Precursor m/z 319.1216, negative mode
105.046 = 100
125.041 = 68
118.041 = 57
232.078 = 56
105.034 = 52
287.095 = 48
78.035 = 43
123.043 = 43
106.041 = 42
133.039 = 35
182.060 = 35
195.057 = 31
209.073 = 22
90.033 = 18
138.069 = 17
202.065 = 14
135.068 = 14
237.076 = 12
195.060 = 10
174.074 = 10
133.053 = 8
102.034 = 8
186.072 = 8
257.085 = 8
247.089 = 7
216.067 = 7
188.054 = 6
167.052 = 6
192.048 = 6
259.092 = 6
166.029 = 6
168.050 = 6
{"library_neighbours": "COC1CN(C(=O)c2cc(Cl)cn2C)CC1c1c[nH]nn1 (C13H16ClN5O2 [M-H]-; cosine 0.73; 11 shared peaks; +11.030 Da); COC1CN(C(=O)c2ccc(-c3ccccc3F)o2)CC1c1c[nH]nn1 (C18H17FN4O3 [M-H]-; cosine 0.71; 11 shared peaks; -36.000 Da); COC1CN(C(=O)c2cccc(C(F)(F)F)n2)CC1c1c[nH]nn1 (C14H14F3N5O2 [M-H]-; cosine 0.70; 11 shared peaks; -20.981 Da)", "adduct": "[M-H]-", "candidate_formulas": "C15H17FN4O3 (+1.3 ppm), C10H20N6O4S (+6.9 ppm), C17H20O6 (+9.0 ppm); 50 CHNOPSFCl formulas within 10 ppm", "formula": "C15H17FN4O3", "fragments": "125.041 C7H6FO-, 118.041 C6H4N3-, 105.046 C6H5N2-", "smiles": "COC1CN(C(=O)c2ccc(CO)c(F)c2)CC1c1c[nH]nn1", "instrument": "Bruker timsTOF Pro 2", "collision_energy": "40 eV", "ccs": "180.1"}
